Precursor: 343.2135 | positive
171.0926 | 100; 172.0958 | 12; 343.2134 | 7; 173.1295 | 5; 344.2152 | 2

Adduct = [M+H]+
Candidate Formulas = C19H26N4O2 (+1.9 ppm), C14H27ClN8 (+4.4 ppm), C14H26F4N4O (+5.7 ppm), C15H32ClFN2O3 (-6.8 ppm), C15H22N10 (+9.7 ppm); 35 CHNOPSFCl formulas within 10 ppm
Formula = C19H26N4O2
Precursor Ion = C19H27N4O2+
Fragments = 173.1295 C8H17N2O2+, 171.0926 C11H11N2+
Groups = amide; alcohol; tertiary amine; benzene ring; piperidine; imidazole
Smiles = CNC(=O)CC1(O)CCCN(Cc2cnc(C)n2-c2ccccc2)C1
Instrument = Bruker timsTOF Pro 2
Collision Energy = 20 eV
Ccs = 174.9
